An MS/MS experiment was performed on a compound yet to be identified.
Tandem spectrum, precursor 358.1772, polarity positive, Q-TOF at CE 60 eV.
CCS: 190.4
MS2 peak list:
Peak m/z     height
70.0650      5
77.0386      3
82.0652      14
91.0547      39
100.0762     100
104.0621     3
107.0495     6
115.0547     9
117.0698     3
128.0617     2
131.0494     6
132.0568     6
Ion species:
[M+H]+
Formula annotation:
C19H23N3O4
Translate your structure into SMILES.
COc1ccccc1C1(NC(=O)c2coc(CN3CCC(O)C3)n2)CC1
